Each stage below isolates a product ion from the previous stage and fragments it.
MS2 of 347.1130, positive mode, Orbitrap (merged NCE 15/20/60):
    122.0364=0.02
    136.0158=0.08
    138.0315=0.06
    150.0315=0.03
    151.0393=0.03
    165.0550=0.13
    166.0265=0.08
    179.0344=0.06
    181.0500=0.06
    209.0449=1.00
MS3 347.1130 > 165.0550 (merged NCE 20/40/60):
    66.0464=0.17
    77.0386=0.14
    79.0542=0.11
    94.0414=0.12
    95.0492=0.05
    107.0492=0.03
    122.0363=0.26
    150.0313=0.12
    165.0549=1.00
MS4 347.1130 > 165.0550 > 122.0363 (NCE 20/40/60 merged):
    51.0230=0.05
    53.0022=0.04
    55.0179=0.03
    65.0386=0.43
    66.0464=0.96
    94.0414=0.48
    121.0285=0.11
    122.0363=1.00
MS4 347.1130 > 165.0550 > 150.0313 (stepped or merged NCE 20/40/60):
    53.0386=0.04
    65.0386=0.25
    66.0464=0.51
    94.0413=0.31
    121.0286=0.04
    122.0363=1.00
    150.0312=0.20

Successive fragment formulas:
C18H19O7+ -(C9H10O4)-> C9H9O3+ -(C2H3O)-> C7H6O2+
C18H19O7+ -(C9H10O4)-> C9H9O3+ -(CH3)-> C8H6O3+
Adduct	[M+H]+
Formula	C18H18O7
Class	Benzene and substituted derivatives / Benzophenones
Name	Monomethylsulochrin
Smiles	COC(=O)c1cc(O)cc(OC)c1C(=O)c1c(O)cc(C)cc1OC
